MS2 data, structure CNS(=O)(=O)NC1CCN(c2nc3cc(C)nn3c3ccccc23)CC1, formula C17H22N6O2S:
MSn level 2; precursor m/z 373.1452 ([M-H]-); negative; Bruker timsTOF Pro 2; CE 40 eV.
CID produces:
mz_values <- c(78.9733, 79.9815, 93.9970, 109.0078, 135.0227, 196.0858, 197.0830, 223.0998, 224.0964, 280.1580)
intensity_values <- c(3, 2, 4, 22, 3, 11, 100, 33, 5, 33)
CCS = 198.0
